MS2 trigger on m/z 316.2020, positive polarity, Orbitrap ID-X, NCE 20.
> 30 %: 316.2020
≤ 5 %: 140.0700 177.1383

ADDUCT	[M+H]+
NEUTRAL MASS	315.1947
CANDIDATE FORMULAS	C18H25N3O2 (+0.1 ppm), C9H27FN7O2P (-0.2 ppm), C15H29ClF3N (+2.1 ppm), C13H28F3N3S (-2.8 ppm); 10 CHNOPSFCl formulas within 5 ppm
FORMULA	C18H25N3O2
RDBE	8
SMILES	CN1CCC(C(=O)N2CCC(Cc3cccnc3)CC2)CC1=O
